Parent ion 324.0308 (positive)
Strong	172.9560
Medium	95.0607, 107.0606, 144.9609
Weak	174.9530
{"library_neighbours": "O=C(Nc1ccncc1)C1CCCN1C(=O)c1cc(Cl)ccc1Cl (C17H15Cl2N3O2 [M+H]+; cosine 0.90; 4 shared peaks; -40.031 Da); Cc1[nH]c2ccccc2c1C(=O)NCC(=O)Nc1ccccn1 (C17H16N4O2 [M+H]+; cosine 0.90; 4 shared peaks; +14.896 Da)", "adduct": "[M+H]+", "formula": "C14H11Cl2N3O2", "fragments": "172.9560 C7H3Cl2O+; 144.9609 C6H3Cl2+; 95.0607 C5H7N2+", "groups": "amide, benzene ring, pyridine, aryl chloride", "smiles": "O=C(CNC(=O)c1ccc(Cl)cc1Cl)Nc1cccnc1", "name": "2-[(2,4-dichlorophenyl)formamido]-N-(pyridin-3-yl)acetamide", "instrument": "Bruker timsTOF Pro 2", "collision_energy": "40 eV", "ccs": "177.3"}
